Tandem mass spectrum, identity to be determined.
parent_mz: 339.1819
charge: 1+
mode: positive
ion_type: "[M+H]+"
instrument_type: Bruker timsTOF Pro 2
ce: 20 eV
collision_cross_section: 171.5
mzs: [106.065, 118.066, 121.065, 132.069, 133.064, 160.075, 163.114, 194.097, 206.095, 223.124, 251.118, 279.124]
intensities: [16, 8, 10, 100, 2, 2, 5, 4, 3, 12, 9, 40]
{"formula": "C19H22N4O2", "smiles": "CC(C)OCc1ccc(CNC(=O)Cn2nnc3ccccc32)cc1"}
